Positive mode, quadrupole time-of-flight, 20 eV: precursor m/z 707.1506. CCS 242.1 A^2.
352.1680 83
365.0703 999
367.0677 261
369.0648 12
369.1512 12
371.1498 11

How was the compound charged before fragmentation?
[2M+Na]+
What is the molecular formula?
C15H19ClN2O3S
